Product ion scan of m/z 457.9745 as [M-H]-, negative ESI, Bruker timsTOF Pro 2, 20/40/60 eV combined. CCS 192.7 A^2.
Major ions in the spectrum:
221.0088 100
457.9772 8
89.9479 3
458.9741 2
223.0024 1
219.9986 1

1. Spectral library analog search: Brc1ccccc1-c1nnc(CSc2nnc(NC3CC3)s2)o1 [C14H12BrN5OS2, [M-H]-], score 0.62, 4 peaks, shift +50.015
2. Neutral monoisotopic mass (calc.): 458.9823
3. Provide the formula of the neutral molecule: C18H14BrN5OS2
4. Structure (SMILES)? c1(Br)ccc(-c2nnc(CSc3nnc(NCc4ccccc4)s3)o2)cc1
